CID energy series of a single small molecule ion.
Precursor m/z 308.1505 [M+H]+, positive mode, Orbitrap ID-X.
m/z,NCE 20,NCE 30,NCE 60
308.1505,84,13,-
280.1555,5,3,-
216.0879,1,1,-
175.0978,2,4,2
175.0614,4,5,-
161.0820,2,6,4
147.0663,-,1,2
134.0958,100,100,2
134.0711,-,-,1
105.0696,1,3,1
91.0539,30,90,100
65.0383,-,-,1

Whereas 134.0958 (C9H12N+) is the most intense fragment under gentle conditions, 91.0539 (C7H7+) prevails under harsh ones.
Fragments	134.0958 C9H12N+; 91.0539 C7H7+
Formula	C17H17N5O
Smiles	O=C1CN(c2nccn3nccc23)CCN1Cc1ccccc1
